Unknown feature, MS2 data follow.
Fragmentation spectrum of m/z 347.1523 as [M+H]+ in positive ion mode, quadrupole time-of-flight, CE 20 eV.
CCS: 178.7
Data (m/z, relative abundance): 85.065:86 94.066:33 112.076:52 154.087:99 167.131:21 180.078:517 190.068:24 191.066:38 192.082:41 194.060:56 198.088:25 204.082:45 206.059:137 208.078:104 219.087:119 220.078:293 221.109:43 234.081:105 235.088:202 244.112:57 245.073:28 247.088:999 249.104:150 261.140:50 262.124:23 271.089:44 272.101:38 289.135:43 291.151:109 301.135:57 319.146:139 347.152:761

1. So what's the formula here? C17H19FN4O3
2. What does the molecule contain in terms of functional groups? amide; benzene ring; aryl fluoride
3. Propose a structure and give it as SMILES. C1(C)CN(C(=O)c2cn(CC3(C)COC3)nn2)c2cccc(F)c2O1
